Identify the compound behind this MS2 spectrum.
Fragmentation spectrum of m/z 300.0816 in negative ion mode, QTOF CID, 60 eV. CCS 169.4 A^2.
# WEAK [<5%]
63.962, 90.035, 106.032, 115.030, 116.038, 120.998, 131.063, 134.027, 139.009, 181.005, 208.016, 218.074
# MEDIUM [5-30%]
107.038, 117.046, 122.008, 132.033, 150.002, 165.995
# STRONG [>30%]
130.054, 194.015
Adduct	[M-H]-
Neutral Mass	301.0885
Precursor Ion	C15H14N3O2S-
Fragments	194.015 C8H6N2O2S-, 165.995 C7H4NO2S-, 150.002 C7H4NOS-, 130.054 C8H6N2-, 122.008 C6H4NS-, 117.046 C7H5N2-, 90.035 C6H4N-
Formula	C15H15N3O2S
Smiles	CN(CC1=Nc2ccccc2S(=O)(=O)N1)c1ccccc1
